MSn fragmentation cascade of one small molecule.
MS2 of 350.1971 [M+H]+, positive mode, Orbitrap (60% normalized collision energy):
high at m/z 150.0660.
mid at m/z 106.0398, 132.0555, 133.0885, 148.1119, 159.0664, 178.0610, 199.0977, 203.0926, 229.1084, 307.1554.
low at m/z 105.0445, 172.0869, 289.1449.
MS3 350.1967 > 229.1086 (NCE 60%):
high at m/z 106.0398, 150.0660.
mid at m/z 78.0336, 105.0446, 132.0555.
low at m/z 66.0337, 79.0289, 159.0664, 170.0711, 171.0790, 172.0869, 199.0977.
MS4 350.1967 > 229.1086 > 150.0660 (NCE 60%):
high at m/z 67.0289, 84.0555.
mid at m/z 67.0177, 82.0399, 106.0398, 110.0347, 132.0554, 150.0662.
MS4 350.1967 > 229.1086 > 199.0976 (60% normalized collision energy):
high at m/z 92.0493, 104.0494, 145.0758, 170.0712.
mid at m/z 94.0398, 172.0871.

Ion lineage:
C20H24N5O+ -(C8H11N)-> C12H13N4O+ -(CH2O)-> C11H11N4+
FORMULA: C20H23N5O
SMILES: n1ccc2nc(C(=O)N3CCN(c4cc(C)ccc4C)CC3)cc(C)n12
NAME: 1-(2,5-DIMETHYLPHENYL)-4-{7-METHYLPYRAZOLO[1,5-A]PYRIMIDINE-5-CARBONYL}PIPERAZINE
